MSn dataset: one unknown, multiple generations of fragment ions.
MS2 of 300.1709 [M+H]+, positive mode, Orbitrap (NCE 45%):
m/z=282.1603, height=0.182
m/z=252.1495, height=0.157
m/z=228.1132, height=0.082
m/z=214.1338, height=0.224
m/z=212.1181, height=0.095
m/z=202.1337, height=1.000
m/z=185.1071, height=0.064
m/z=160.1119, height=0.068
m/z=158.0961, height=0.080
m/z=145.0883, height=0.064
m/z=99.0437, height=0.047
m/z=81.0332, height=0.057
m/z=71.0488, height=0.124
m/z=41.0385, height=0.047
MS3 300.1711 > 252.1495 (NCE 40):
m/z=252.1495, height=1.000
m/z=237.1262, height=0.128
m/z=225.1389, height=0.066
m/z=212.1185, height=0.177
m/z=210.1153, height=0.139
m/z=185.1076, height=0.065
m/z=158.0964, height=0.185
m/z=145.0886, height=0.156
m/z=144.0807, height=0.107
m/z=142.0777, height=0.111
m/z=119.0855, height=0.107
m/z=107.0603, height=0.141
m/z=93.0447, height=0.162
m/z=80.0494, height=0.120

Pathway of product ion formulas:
C17H22N3O2+ -(CH4O2)-> C16H18N3+
Which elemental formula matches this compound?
C17H21N3O2
SMILES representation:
Cc1cc(C)c(-c2cc(NC(=O)C3CCOC3)n[nH]2)cc1C
